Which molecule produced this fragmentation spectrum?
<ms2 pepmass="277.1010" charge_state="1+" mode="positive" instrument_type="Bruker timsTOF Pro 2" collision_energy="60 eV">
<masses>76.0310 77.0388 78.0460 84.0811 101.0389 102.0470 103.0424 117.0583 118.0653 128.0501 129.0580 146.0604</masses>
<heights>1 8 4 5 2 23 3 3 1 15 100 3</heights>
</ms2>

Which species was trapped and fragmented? [M+H]+
What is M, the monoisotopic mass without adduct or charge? 276.0932
What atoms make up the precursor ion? C14H17N2O2S+
Product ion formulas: 129.0580 C9H7N+; 128.0501 C9H6N+; 77.0388 C6H5+
Give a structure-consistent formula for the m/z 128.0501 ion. C9H6N+
Which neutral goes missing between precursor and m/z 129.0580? C5H10NO2S
Which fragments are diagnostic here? 84.0811 = tetrahydropyridinium (piperidine type); 77.0388 = phenyl
Give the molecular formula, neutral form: C14H16N2O2S
RDBE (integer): 8
Substructure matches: sulfonamide; benzene ring; pyridine; piperidine
Propose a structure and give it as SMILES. O=S(=O)(c1cccc2ncccc12)N1CCCCC1
Chemical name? 5-(piperidine-1-sulfonyl)quinoline
